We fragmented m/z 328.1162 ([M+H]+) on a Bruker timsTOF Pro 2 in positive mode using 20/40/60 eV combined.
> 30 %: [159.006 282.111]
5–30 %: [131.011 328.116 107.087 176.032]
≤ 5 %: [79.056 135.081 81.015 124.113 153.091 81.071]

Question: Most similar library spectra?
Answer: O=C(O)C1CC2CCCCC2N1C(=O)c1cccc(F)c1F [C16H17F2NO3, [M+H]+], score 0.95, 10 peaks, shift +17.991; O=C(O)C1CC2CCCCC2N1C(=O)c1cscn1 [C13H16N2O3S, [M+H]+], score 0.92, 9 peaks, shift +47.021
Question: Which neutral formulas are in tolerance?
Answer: C11H22FN3O3S2 (+0.8 ppm), C16H16F3NO3 (+2.1 ppm), C14H18F5NS (+2.8 ppm), C16H22ClNO2S (+9.0 ppm); 54 CHNOPSFCl formulas within 10 ppm
Question: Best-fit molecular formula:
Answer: C16H16F3NO3
Question: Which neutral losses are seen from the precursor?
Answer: CH2O2 (formic acid (or H2O + CO)) to 282.111
Question: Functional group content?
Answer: carboxylic acid; amide; benzene ring; pyrrolidine; aryl fluoride
Question: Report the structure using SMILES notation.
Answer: O=C(O)C1CC2CCCCC2N1C(=O)c1ccc(F)c(F)c1F
Question: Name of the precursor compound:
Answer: 1-(2,3,4-trifluorobenzoyl)-octahydro-1H-indole-2-carboxylic acid
